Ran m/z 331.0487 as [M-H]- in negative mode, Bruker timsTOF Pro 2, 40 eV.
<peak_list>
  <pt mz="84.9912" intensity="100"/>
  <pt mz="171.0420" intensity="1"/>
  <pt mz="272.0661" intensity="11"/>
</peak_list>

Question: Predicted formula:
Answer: C12H11F3N4O2S
Question: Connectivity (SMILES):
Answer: n1csc(NC(=O)N(C)Cc2ccccc2OC(F)(F)F)n1
